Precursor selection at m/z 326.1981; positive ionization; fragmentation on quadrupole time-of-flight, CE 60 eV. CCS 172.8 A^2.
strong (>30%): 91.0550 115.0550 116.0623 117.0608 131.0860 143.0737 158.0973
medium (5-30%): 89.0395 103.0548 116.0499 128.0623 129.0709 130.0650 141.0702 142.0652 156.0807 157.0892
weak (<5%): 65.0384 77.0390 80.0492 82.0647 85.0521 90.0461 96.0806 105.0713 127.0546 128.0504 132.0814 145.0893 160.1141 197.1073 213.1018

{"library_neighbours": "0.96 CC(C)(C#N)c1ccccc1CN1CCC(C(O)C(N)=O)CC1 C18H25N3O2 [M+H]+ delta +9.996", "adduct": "[M+H]+", "candidate_formulas": "C10H25ClFN9 (+0.8 ppm), C18H23N5O (+1.7 ppm), C15H29F2NO2S (+6.5 ppm), C15H27N5OS (-8.6 ppm); 21 CHNOPSFCl formulas within 10 ppm", "formula": "C18H23N5O", "diagnostic_ions": "91.0550 = benzyl/tropylium", "smiles": "C1CC(O)(Cn2ccnn2)CN1Cc1ccccc1C(C)(C)C#N"}
